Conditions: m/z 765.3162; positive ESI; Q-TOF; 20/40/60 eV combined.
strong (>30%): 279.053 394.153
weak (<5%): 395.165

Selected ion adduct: [2M+Na]+
Neutral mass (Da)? 371.1627
Which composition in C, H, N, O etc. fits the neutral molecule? C15H25N5O4S
